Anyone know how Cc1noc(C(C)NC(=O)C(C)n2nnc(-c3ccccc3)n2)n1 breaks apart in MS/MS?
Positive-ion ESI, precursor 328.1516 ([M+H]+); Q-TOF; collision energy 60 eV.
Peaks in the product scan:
69.045,13 <C3H5N2+>; 70.065,18 <C4H8N+>; 77.039,62 <C6H5+>; 83.061,24 <C4H7N2+>; 104.049,100; 105.033,4; 111.055,23 <C5H7N2O+>; 119.062,19; 145.075,5; 146.072,12; 174.066,11; 174.072,4
CCS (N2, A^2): 177.3
